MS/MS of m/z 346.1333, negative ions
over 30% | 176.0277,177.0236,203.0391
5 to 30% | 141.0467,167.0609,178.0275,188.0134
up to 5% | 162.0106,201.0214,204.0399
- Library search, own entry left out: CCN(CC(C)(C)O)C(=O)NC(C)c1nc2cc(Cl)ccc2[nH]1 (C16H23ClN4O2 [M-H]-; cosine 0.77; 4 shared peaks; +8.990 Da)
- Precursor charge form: [M-H]-
- Candidate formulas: C18H22ClN3O2 (+1.5 ppm), C11H24F3N5S2 (-5.6 ppm), C11H18F5N5O2 (+7.2 ppm); 63 CHNOPSFCl formulas within 10 ppm
- Molecular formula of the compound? C18H22ClN3O2
- Assign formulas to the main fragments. 203.0391 C11H8ClN2-, 177.0236 C9H6ClN2-, 176.0277 C10H7ClN-, 167.0609 C11H7N2-, 141.0467 C9H5N2-
- What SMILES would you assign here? COCCC(=O)N1CCC(Nc2ccnc3cc(Cl)ccc23)CC1
- Instrument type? Bruker timsTOF Pro 2
- CE: 60 eV
- CCS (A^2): 188.9
